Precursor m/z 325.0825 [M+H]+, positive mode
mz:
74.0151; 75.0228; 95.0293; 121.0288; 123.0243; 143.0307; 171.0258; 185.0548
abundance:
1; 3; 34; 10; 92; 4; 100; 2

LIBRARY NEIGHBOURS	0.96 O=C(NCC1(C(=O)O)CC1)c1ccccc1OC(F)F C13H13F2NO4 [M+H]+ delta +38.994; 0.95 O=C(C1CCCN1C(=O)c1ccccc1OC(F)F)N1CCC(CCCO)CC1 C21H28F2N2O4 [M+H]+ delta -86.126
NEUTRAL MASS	324.0744
FORMULA	C15H14F2N2O2S
FRAGMENTS	123.0243 C7H4FO+; 121.0288 C7H5O2+; 95.0293 C6H4F+
SMILES	Cc1csc(N(C(=O)c2ccccc2OC(F)F)C2CC2)n1
NAME	N-cyclopropyl-2-(difluoromethoxy)-N-(4-methyl-1,3-thiazol-2-yl)benzamide
INSTRUMENT	Bruker timsTOF Pro 2
COLLISION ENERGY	40 eV
CCS	163.5
